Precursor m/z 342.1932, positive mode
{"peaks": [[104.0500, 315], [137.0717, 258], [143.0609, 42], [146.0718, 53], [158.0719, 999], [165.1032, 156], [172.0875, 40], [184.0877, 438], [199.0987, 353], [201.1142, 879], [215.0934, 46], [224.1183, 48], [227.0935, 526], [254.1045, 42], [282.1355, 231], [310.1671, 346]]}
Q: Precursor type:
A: [M+H]+
Q: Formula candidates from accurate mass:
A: C18H23N5O2 (+2.2 ppm), C16H28N3O3P (-2.7 ppm), C17H28ClN3O2 (-3.2 ppm), C12H25F2N5O4 (-4.5 ppm), C11H28N5O5P (+9.1 ppm); 32 CHNOPSFCl formulas within 10 ppm
Q: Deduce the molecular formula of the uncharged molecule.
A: C18H23N5O2
Q: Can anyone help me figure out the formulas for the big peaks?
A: 227.0935 C12H11N4O+; 201.1142 C11H13N4+; 158.0719 C9H8N3+
Q: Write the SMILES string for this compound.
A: COC1(CNC(=O)N2CCn3c(nnc3-c3ccccc3)C2)CCC1
Q: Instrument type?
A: Bruker timsTOF Pro 2
Q: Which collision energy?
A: 40 eV
Q: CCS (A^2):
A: 182.8
